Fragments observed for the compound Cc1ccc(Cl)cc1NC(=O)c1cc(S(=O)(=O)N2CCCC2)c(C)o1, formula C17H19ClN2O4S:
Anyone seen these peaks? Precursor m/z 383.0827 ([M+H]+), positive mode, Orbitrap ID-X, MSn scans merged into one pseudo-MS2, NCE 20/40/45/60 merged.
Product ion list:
[53.038   46 = C4H5+; 70.065   100 = C4H8N+; 72.080   27 = C4H10N+; 168.021   33 = C8H7ClNO+; 172.990   29; 194.037   45; 264.042   49; 383.082   86 = C17H20ClN2O4S+]
